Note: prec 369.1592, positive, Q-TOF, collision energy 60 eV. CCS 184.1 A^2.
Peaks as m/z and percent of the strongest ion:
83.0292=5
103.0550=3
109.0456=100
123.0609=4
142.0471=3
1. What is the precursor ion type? [M+H]+
2. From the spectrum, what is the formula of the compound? C19H20F4N2O
3. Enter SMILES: C(F)(F)(F)c1ccccc1NC(=O)CNC(c1ccc(F)cc1)C(C)C
4. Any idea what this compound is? 2-{[1-(4-fluorophenyl)-2-methylpropyl]amino}-N-[2-(trifluoromethyl)phenyl]acetamide
